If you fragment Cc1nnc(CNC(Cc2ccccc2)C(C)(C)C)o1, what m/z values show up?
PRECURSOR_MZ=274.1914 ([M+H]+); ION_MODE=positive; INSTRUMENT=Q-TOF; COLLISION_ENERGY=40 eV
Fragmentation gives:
strong (>30%): 91.054 [C7H7+] 105.070 [C8H9+]
medium (5-30%): 79.054 [C6H7+] 85.040 [C3H5N2O+]
weak (<5%): 77.039 [C6H5+] 103.055 [C8H7+] 114.066 [C4H8N3O+] 131.085
Collision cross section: 165.7
